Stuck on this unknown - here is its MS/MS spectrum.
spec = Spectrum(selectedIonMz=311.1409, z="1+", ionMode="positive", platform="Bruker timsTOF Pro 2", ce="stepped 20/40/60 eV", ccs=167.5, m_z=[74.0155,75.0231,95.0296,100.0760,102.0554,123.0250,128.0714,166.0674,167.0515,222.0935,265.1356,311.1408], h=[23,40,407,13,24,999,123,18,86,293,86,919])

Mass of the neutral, [M+H]+ basis: 311.1409 - 1.0073 = 310.1336 Da
Accurate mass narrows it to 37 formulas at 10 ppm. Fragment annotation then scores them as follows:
C9H23N6O2PS -1.5 ppm, 98%
C16H15FN6 -1.9 ppm, 89%
C15H19FN2O4 +2.4 ppm, 100%
C13H16F2N6O -5.6 ppm, 96%
C15H20ClFN4 -7.8 ppm, 93%
Candidate C15H19FN2O4 preferred (+2.4 ppm, RDBE 7); candidates such as C9H23N6O2PS achieve the same coverage only with more heteroatom kinds.
Taking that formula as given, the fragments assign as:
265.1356 C14H18FN2O2+, loss of formic acid (or H2O + CO) (CH2O2)
222.0935 C12H13FNO2+, loss of C3H7NO2
128.0714 C6H10NO2+, loss of C9H10FNO2
123.0250 C7H4FO+, loss of C8H16N2O3
95.0296 C6H4F+, loss of C9H16N2O4
Structural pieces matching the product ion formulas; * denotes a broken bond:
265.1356 *CN(C)CC1CN(C(=O)c2ccc(F)cc2)CCO1
222.0935 *CC1CN(C(=O)c2ccc(F)cc2)CCO1
123.0250 *C(=O)c1ccc(F)cc1
95.0296 *c1ccc(F)cc1
Answer: 2-({[4-(4-fluorobenzoyl)morpholin-2-yl]methyl}(methyl)amino)acetic acid; C15H19FN2O4; CN(CC(=O)O)CC1CN(C(=O)c2ccc(F)cc2)CCO1
